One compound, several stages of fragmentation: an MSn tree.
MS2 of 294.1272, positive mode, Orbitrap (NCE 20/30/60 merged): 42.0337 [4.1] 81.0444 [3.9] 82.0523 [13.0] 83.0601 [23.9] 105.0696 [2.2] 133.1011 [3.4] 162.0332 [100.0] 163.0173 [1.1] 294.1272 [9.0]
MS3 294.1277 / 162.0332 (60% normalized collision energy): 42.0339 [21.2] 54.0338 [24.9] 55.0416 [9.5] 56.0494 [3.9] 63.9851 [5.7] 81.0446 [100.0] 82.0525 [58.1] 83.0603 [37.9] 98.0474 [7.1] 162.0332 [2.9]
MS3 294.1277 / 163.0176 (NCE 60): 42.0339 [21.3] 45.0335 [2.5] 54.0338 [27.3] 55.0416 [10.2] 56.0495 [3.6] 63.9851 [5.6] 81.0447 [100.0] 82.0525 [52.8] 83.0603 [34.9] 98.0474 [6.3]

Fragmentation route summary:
C14H20N3O2S+, minus C10H12 gives C4H8N3O2S+
Question: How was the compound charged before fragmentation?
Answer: [M+H]+
Question: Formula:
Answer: C14H19N3O2S
Question: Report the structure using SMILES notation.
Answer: Cc1cc(C)cc(C(C)NS(=O)(=O)c2cn(C)cn2)c1
